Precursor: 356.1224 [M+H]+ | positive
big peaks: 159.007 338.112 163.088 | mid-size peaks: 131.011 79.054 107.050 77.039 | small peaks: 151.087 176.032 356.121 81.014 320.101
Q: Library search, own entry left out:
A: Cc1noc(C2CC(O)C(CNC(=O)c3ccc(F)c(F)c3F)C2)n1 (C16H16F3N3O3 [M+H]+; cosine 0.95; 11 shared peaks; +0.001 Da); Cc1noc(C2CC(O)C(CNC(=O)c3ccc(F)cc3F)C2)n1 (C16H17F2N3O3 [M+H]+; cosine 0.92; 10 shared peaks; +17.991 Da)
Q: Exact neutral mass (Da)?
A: 355.1144
Q: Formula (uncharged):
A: C16H16F3N3O3
Q: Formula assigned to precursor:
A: C16H17F3N3O3+
Q: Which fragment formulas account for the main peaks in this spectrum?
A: 338.112 C16H15F3N3O2+; 131.011 C6H2F3+; 79.054 C6H7+
Q: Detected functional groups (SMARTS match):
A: amide, alcohol, benzene ring, aryl fluoride
Q: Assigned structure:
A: c1c(C(=O)NCC2CC(c3nc(C)no3)CC2O)cc(F)c(F)c1F
Q: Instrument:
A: Bruker timsTOF Pro 2
Q: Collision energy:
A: stepped 20/40/60 eV
Q: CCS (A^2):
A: 178.2
